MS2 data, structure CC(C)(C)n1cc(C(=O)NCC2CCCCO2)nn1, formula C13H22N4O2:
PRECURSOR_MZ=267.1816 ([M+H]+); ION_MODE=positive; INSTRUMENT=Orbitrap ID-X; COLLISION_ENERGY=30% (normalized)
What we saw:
211.119 [1.000]; 138.091 [0.234]; 127.123 [0.366]; 113.046 [0.248]; 99.080 [0.240]; 98.096 [0.274]; 81.070 [0.730]; 57.070 [0.267]
